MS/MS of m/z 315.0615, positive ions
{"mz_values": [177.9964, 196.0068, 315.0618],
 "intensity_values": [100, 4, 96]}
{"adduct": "[M+H]+", "neutral_mass": "314.0537", "candidate_formulas": "C7H11F5N2O6 (+1.6 ppm), C13H12F2N2O3S (+1.8 ppm), C9H16Cl2N4O4 (-2.0 ppm), C8H16ClFN6S2 (-2.6 ppm), C15H13ClF2O3 (+6.7 ppm); 82 CHNOPSFCl formulas within 10 ppm", "formula": "C13H12F2N2O3S", "precursor_ion": "C13H13F2N2O3S+", "name": "2-(difluoromethyl)-4-[2-(furan-3-yl)-1,3-thiazole-4-carbonyl]morpholine", "smiles": "c1(C(=O)N2CCOC(C(F)F)C2)csc(-c2ccoc2)n1", "instrument": "Bruker timsTOF Pro 2", "collision_energy": "20 eV", "ccs": "163.4"}
